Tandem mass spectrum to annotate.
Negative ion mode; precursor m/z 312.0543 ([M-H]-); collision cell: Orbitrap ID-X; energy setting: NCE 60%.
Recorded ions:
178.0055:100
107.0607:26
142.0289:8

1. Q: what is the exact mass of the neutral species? 313.0618
2. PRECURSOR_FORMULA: C16H11ClN3O2-
3. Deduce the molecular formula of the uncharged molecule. C16H12ClN3O2
4. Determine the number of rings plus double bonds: 12
5. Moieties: amide, benzene ring, pyridine, aryl chloride
6. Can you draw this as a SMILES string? Cc1cccnc1NC(=O)c1c[nH]c2c(Cl)cccc2c1=O
